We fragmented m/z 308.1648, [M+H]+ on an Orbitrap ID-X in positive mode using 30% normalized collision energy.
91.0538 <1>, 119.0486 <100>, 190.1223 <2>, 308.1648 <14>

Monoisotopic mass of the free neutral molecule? 307.1572. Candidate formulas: C20H21NO2 (+1.0 ppm), C13H21N7S (-1.3 ppm), C7H20F3N7O3 (-1.5 ppm), C12H22F5NO2 (+1.5 ppm), C10H22FN7OS (-5.0 ppm); 13 CHNOPSFCl formulas within 5 ppm. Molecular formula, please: C20H21NO2. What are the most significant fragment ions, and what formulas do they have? 119.0486 C8H7O+. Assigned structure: CC1=CC(C)(C)Nc2ccc(OC(=O)c3cccc(C)c3)cc21.
